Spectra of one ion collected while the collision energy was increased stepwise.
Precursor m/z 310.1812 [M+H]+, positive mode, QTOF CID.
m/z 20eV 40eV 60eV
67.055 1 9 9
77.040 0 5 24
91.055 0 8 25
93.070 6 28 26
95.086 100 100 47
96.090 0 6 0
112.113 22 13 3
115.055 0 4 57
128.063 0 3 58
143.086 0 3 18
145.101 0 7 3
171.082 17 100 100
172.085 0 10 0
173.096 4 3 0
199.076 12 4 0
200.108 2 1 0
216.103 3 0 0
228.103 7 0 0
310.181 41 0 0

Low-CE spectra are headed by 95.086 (C7H11+); high-CE spectra are headed by 171.082 (C12H11O+).
Formula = C20H23NO2
Smiles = O=C(Cc1coc2cc3c(cc12)CCC3)NC(C1CC1)C1CC1
